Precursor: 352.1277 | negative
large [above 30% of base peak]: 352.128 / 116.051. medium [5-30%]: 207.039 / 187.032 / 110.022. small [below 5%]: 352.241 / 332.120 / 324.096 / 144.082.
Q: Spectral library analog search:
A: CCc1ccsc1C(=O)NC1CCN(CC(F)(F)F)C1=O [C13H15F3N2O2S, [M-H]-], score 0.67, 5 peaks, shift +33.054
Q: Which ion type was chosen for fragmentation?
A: [M-H]-
Q: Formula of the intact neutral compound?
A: C17H18F3N3O2
Q: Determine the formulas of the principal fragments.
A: 207.039 C7H6F3N2O2-, 187.032 C7H5F2N2O2-, 116.051 C8H6N-
Q: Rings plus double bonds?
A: 9
Q: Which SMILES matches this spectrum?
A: CCn1c(C(=O)NC2CCN(CC(F)(F)F)C2=O)cc2ccccc21
Q: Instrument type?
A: Bruker timsTOF Pro 2
Q: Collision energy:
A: stepped 20/40/60 eV
Q: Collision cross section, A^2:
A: 181.2
